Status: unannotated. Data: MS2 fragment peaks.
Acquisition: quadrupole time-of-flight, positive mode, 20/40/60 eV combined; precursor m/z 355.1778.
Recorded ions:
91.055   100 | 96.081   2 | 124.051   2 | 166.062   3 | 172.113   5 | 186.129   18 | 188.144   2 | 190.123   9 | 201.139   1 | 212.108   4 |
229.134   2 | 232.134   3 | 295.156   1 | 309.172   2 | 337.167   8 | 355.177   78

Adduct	[M+H]+
Formula	C19H22N4O3
Smiles	Cc1nc(-c2noc(CC3(O)CCCN(Cc4ccccc4)C3)n2)co1
Name	1-benzyl-3-{[3-(2-methyl-1,3-oxazol-4-yl)-1,2,4-oxadiazol-5-yl]methyl}piperidin-3-ol
